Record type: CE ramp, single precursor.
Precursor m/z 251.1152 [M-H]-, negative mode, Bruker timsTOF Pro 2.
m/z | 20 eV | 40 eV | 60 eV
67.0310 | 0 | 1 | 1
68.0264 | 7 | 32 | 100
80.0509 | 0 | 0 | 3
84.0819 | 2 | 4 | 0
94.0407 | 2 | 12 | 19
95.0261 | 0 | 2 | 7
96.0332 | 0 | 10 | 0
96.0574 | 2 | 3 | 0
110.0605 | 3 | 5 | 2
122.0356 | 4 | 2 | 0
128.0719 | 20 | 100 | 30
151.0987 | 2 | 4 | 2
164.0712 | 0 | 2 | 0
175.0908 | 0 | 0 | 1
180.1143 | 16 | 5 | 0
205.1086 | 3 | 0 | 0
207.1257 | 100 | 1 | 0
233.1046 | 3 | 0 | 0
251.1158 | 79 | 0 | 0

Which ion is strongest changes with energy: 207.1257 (C10H15N4O-) at the low end, 68.0264 (C2H2N3-) at the high end.
{"fragments": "207.1257 C10H15N4O-, 180.1143 C9H14N3O-, 128.0719 C6H10NO2-, 94.0407 C4H4N3-, 68.0264 C2H2N3-", "formula": "C11H16N4O3", "smiles": "CC(C(=O)N1CCCCC1C(=O)O)n1cncn1"}
